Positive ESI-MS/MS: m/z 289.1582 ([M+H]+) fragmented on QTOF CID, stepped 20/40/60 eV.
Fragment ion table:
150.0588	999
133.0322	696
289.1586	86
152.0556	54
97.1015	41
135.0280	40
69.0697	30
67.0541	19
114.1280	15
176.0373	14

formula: C13H24N2O3S
smiles: CC1(CNC(=O)NCC2CCS(=O)(=O)C2)CCCC1
